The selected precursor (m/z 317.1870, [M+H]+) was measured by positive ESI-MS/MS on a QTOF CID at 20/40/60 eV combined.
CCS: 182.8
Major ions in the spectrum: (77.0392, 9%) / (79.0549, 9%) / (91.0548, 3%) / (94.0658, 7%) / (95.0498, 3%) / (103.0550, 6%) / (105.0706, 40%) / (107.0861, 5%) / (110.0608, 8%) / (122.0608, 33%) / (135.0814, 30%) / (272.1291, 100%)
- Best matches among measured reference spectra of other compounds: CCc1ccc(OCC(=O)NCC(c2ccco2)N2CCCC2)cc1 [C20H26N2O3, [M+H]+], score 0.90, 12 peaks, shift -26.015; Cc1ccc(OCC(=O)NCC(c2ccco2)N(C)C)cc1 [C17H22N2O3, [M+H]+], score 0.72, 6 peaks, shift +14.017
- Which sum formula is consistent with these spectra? C18H24N2O3
- List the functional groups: amide; tertiary amine; benzene ring; furan
- Suggested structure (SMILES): Cc1cc(C)cc(OCC(=O)NCC(c2ccco2)N(C)C)c1
- Compound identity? N-[2-(dimethylamino)-2-(furan-2-yl)ethyl]-2-(3,5-dimethylphenoxy)acetamide
